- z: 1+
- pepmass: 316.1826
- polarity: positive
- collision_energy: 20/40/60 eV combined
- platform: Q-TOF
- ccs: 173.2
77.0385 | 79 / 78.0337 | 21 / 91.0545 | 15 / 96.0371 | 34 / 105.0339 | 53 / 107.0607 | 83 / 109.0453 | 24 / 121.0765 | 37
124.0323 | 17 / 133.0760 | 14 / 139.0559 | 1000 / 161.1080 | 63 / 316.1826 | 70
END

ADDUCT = [M+H]+
FORMULA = C18H22FN3O
PRECURSOR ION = C18H23FN3O+
FRAGMENTS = 139.0559 C8H8FO+, 107.0607 C6H7N2+, 77.0385 C6H5+
SMILES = COc1ccc(CNC2CCN(c3ccccn3)CC2)cc1F
